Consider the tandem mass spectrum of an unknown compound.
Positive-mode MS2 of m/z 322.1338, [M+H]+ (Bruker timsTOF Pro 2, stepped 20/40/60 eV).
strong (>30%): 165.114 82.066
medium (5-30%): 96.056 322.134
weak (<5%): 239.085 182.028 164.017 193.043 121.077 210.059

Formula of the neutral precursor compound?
C14H19N5O2S
Suggested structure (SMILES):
CCOC(=O)c1csc(C2CCCN2Cc2ncnn2C)n1
